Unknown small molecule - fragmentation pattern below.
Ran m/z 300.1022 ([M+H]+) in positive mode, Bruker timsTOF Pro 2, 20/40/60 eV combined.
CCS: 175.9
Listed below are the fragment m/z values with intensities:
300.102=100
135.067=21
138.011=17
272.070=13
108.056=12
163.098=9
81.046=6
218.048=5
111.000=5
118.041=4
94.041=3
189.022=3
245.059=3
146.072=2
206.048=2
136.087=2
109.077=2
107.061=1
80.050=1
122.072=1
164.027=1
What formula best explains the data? C15H14ClN5. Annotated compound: 2-(3-chlorophenyl)-N-(1-ethyl-1H-pyrazol-4-yl)pyrimidin-4-amine. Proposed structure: CCn1cc(Nc2ccnc(-c3cccc(Cl)c3)n2)cn1.
